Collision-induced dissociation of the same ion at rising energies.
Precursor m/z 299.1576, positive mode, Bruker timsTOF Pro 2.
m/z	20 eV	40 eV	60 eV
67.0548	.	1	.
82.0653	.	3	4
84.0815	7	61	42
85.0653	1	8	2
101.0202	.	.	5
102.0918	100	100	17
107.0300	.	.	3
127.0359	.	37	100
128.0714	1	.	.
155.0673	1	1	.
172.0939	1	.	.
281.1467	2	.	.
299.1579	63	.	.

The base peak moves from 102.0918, C5H12NO+, at the lowest energy to 127.0359, C7H5F2+, at the highest.
1. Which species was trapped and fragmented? [M+H]+
2. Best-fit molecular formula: C15H20F2N2O2
3. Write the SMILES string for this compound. CC(CNC(=O)N1CCCC1CO)c1ccc(F)cc1F
4. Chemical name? (2S)-N-[2-(2,4-difluorophenyl)propyl]-2-(hydroxymethyl)pyrrolidine-1-carboxamide
